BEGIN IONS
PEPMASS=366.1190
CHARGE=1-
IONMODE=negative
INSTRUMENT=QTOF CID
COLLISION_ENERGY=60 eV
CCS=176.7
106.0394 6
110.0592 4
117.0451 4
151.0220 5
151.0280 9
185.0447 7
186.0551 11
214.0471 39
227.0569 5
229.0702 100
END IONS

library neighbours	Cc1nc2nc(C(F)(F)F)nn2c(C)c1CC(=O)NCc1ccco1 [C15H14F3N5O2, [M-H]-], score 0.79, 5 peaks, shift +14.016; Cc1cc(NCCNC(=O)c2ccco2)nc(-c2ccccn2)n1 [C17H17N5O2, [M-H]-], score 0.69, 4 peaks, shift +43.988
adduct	[M-H]-
candidate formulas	C16H16F3N5O2 (+1.8 ppm), C15H21ClF3N3O2 (-3.2 ppm), C13H20ClF6N3 (+3.5 ppm), C12H24F3NO6S (-3.7 ppm), C9H21F4N7S2 (+7.3 ppm); 90 CHNOPSFCl formulas within 10 ppm
formula	C16H16F3N5O2
fragments	229.0702 C9H8F3N4-; 110.0592 C6H8NO-
smiles	c1(C)c(CC(=O)N(C)Cc2ccco2)c(C)nc2nc(C(F)(F)F)nn12
